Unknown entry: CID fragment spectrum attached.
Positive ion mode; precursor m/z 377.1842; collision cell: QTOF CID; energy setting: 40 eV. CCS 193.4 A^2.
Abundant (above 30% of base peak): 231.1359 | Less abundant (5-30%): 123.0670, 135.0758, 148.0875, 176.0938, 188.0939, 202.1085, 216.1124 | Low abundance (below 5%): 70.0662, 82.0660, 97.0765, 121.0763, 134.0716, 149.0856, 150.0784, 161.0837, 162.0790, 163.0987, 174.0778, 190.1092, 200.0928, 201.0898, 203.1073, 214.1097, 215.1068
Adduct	[M+H]+
Neutral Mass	376.1760
Precursor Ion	C19H21N8O+
Fragments	231.1359 C11H15N6+, 216.1124 C12H14N3O+, 202.1085 C10H12N5+, 188.0939 C9H10N5+, 176.0938 C8H10N5+, 174.0778 C8H8N5+, 148.0875 C8H10N3+, 82.0660 C5H8N+
Formula	C19H20N8O
Rdbe	14
Groups	tertiary amine; aniline nitrogen; benzene ring; piperazine; pyrimidine
Smiles	Cc1nc2cncc(N3CCN(Cc4nc5ccccc5c(=O)[nH]4)CC3)n2n1
